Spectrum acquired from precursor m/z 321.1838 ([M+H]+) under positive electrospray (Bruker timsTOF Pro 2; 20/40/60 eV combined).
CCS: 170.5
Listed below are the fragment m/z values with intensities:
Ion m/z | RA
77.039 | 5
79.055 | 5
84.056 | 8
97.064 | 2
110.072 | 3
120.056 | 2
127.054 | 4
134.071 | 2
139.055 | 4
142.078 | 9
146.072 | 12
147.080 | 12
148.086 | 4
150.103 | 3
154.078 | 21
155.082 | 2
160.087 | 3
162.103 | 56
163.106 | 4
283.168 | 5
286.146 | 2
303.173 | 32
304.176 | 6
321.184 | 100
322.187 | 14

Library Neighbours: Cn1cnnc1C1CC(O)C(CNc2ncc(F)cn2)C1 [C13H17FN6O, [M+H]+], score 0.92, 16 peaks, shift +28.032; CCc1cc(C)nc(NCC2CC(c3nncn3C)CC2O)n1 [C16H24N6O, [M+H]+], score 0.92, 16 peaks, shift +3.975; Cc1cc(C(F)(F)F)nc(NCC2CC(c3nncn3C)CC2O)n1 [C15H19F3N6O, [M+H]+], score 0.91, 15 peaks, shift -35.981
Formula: C15H21FN6O
Neutral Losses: H2O (water) to 303.173
Groups: alcohol, pyrimidine, aryl fluoride
Smiles: OC1CC(c2nncn2C)CC1CNc1ncnc(CC)c1F
